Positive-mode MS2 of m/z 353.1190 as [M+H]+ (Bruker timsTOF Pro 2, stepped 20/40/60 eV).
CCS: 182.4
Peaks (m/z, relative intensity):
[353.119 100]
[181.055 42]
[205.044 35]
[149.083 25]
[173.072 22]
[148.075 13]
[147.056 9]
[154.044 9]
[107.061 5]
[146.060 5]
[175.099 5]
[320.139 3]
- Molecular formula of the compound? C17H16N6OS
- Give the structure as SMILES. Cc1cc(C)n2nc(SC(C)c3nc4ccccc4c(=O)[nH]3)nc2n1
